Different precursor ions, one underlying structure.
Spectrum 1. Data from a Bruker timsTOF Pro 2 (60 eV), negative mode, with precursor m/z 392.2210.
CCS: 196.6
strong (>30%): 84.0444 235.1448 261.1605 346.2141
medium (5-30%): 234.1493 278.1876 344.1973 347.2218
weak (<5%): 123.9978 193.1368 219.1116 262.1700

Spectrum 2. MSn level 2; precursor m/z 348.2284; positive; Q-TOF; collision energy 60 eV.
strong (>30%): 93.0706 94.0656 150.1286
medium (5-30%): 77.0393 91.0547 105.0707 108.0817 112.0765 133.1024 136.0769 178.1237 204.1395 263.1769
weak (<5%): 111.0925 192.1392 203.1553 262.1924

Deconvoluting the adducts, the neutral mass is 347.2228 from 392.2210 as [M+HCOO]-, 347.2211 from 348.2284 as [M+H]+.
Question: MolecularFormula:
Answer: C19H29N3O3
Question: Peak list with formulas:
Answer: from the [M+H]+ precursor, 150.1286 C10H16N+, 136.0769 C8H10NO+, 133.1024 C10H13+, 112.0765 C6H10NO+, 94.0656 C6H8N+
Question: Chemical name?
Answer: N-[2-(cyclopropylformamido)ethyl]-3-acetamidoadamantane-1-carboxamide
Question: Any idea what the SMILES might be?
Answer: CC(=O)NC12CC3CC(C1)CC(C(=O)NCCNC(=O)C1CC1)(C3)C2
